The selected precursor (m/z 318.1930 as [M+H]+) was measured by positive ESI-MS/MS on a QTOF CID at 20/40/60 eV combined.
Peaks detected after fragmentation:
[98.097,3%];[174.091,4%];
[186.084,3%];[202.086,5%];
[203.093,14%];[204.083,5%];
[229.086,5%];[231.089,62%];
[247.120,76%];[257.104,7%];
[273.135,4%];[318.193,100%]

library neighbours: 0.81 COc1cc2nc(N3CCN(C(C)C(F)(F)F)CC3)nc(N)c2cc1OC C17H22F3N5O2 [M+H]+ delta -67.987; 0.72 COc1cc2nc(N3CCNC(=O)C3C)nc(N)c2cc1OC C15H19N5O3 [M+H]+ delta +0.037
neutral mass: 317.1852
formula: C16H23N5O2
precursor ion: C16H24N5O2+
fragments: 247.120 C12H15N4O2+, 231.089 C11H11N4O2+, 203.093 C10H11N4O+
rdbe: 8
name: 2-(4-ethylpiperazin-1-yl)-6,7-dimethoxyquinazolin-4-amine
smiles: CCN1CCN(c2nc(N)c3cc(OC)c(OC)cc3n2)CC1
